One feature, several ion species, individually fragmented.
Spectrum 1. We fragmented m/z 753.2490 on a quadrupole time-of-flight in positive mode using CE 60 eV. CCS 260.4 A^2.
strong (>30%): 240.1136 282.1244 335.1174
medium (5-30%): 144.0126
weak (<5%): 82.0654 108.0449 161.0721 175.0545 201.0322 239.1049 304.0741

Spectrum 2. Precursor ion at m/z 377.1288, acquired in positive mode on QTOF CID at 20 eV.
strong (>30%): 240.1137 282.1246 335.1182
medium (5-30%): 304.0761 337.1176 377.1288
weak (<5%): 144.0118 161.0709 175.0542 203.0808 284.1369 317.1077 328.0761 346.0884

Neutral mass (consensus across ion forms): 376.1209 from 753.2490 as [2M+H]+, 376.1215 from 377.1288 as [M+H]+
Q: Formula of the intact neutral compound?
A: C17H20N4O4S
Q: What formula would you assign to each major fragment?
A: from the [2M+H]+ precursor, 335.1174 C15H19N4O3S+, 282.1244 C16H16N3O2+, 240.1136 C14H14N3O+, 161.0721 C9H9N2O+, 144.0126 C5H6NO2S+
Q: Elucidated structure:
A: CNS(=O)(=O)c1cc(C(=O)Nc2ccc3c(c2)CCN3C(C)=O)n(C)c1
